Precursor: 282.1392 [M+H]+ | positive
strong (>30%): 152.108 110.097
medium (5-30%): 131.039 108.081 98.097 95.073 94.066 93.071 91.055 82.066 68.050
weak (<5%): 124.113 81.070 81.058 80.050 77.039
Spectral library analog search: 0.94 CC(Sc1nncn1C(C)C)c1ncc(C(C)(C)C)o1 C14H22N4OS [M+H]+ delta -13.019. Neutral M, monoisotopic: 281.1310. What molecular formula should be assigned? C12H19N5OS. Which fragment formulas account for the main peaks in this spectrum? 152.108 C9H14NO+; 131.039 C3H7N4S+; 110.097 C7H12N+; 108.081 C7H10N+; 98.097 C6H12N+; 95.073 C6H9N+; 94.066 C6H8N+; 82.066 C5H8N+. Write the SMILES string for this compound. CC(Sc1nnc(N)n1C)c1ncc(C(C)(C)C)o1. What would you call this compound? 5-{[1-(5-tert-butyl-1,3-oxazol-2-yl)ethyl]sulfanyl}-4-methyl-4H-1,2,4-triazol-3-amine. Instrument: Bruker timsTOF Pro 2. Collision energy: 40 eV. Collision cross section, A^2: 169.4.
